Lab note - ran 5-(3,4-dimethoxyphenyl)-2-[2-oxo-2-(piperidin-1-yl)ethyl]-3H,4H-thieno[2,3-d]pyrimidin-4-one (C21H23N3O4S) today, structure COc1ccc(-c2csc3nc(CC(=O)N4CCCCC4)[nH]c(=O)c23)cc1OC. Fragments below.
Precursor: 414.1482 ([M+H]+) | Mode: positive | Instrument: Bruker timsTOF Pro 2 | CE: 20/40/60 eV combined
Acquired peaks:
414.149: 100 C21H24N3O4S+
301.065: 46 C15H13N2O3S+
86.097: 41 C5H12N+
274.054: 32
329.059: 7 C16H13N2O4S+
243.034: 5
303.063: 4
230.028: 3
Ion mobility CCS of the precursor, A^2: 205.5
